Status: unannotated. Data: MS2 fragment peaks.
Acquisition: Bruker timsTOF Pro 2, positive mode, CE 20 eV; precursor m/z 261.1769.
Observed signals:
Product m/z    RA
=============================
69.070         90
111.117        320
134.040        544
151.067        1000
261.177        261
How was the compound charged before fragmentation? [M+H]+. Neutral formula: C16H21FN2. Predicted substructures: secondary amine, nitrile, benzene ring, aryl fluoride, long alkyl chain. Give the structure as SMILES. N#Cc1ccc(F)c(CNC2CCCCCCC2)c1. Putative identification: 3-[(cyclooctylamino)methyl]-4-fluorobenzonitrile.
